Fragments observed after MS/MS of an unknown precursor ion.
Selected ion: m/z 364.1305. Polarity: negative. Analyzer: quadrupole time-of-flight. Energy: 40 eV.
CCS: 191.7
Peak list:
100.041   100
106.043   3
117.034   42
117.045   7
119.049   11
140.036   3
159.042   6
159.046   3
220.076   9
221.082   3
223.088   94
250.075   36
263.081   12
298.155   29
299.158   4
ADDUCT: [M-H]-
NEUTRAL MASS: 365.1376
FRAGMENTS: 263.081 C16H11N2O2-; 250.075 C15H10N2O2-; 223.088 C14H11N2O-; 119.049 C8H7O-; 117.045 C7H5N2-; 117.034 C8H5O-; 100.041 C4H6NO2-
FORMULA: C20H19N3O4
GROUPS: amide; lactam; benzene ring; pyridine; morpholine; furan
SMILES: O=C(CN1CCOCC1=O)NC(c1cccnc1)c1cc2ccccc2o1
